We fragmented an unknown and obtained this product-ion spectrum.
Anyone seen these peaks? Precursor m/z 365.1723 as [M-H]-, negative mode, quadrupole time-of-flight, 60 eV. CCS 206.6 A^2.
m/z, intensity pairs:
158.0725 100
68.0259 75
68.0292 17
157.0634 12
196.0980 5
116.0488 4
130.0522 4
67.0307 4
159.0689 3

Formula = C19H22N6O2
Groups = amide; alcohol; benzene ring; pyrazole
Smiles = O=C(Cc1ccc(-n2cnnc2)cc1)NC1CC(Cn2cccn2)CC1O
